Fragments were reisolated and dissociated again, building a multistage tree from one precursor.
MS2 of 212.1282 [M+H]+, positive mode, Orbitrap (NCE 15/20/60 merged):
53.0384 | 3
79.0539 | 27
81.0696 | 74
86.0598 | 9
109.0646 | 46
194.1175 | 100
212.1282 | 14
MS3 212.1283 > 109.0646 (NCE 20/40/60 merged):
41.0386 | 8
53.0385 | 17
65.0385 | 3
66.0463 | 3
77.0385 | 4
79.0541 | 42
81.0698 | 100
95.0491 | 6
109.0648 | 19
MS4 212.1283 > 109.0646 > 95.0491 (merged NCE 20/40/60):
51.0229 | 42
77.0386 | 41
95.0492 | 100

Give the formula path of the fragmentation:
C11H18NO3+ -(C4H9NO2)-> C7H9O+ -(CH2)-> C6H7O+
Give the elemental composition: C11H17NO3. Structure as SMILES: O=C(O)C1CCCCC1N1CCCC1=O.
